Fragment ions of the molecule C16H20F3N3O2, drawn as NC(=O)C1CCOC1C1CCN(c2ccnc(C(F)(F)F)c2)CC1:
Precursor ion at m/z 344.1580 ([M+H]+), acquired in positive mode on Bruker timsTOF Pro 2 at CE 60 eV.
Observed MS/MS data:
128.031 11
147.030 32
155.043 32
161.046 13
175.049 100
187.051 10
188.058 12
189.065 12
201.066 23
215.080 11
229.096 25
259.106 14
CCS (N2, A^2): 177.1
